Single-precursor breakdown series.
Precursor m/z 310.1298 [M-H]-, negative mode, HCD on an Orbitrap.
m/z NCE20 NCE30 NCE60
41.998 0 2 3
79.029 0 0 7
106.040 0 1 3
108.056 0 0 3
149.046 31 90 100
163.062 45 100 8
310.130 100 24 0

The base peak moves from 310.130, C16H16N5O2-, at the lowest energy to 149.046, C6H5N4O-, at the highest.
Formula	C16H17N5O2
Smiles	C(=O)(Cn1cnc2c(cnn2C)c1=O)Nc1ccc(C)c(C)c1
